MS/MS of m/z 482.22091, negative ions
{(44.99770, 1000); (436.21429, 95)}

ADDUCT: [M+HCOO]-
FORMULA: C24H28FN5O2
FRAGMENTS: 436.21429 C24H27FN5O2-
SMILES: c1(F)ccc(C2(NC(=O)Cc3c(C)nn(-c4nc(C)cc(C)n4)c3C)CCOCC2)cc1
INSTRUMENT: Orbitrap ID-X
COLLISION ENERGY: NCE 20%
